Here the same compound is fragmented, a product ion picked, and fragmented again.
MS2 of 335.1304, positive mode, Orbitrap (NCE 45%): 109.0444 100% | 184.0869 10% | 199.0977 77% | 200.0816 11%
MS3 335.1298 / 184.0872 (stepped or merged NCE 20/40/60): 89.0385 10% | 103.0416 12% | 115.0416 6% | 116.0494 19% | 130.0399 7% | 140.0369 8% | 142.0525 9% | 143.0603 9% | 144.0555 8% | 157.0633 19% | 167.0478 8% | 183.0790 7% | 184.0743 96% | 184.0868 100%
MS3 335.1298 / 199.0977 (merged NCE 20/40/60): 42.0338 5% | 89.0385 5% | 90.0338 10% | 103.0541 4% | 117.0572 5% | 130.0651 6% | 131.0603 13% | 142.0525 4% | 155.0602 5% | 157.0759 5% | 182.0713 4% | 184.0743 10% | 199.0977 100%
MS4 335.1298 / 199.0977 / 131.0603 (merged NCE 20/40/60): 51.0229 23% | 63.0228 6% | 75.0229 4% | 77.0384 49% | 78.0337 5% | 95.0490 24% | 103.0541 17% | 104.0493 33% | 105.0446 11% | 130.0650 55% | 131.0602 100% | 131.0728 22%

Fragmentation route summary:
C19H16FN4O+, minus C8H5FO gives C11H11N4+, minus C3H4N2 gives C8H7N2+
{"adduct": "[M+H]+", "formula": "C19H15FN4O", "name": "5-[(2-FLUOROPHENYL)METHYL]-3-[3-(1-METHYL-1H-PYRAZOL-5-YL)PHENYL]-1,2,4-OXADIAZOLE", "smiles": "Cn1nccc1-c1cccc(-c2noc(Cc3ccccc3F)n2)c1"}
